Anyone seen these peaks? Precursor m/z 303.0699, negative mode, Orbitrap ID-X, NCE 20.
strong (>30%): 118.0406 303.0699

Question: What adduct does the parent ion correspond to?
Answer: [M-H]-
Question: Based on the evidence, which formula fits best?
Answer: C14H10F2N4O2
Question: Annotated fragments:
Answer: 118.0406 C6H4N3-
Question: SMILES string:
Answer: O=C(Nc1cccc(OC(F)F)c1)c1ccc2nccn2n1
